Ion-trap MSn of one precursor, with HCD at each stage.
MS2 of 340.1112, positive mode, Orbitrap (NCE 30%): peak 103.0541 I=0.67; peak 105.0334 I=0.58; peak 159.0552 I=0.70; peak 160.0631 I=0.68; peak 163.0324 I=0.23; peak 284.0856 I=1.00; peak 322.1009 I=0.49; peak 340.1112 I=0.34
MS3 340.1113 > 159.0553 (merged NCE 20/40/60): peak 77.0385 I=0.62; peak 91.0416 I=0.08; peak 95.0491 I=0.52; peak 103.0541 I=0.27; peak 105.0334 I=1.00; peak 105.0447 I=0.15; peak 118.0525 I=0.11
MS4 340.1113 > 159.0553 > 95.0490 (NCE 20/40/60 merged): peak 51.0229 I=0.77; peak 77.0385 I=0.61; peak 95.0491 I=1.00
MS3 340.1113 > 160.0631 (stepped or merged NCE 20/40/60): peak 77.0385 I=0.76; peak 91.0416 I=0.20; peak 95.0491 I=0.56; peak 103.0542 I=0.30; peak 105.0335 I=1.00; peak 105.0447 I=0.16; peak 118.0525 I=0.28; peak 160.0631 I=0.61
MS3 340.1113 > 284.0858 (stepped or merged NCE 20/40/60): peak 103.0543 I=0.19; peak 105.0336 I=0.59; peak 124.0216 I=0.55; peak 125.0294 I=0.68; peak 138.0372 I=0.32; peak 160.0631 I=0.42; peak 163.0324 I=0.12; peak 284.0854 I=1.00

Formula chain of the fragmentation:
C18H18N3O2S+ -(C9H11NOS)-> C9H7N2O+
C18H18N3O2S+ -(C9H10NOS)-> C9H8N2O+
C18H18N3O2S+ -(C3H4O)-> C15H14N3OS+
Q: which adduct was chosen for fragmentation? [M+H]+. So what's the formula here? C18H17N3O2S. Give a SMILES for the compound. CCC(=O)Nc1ccc(SCc2nnc(-c3ccccc3)o2)cc1. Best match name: N-(4-{[(5-PHENYL-1,3,4-OXADIAZOL-2-YL)METHYL]SULFANYL}PHENYL)PROPANAMIDE.
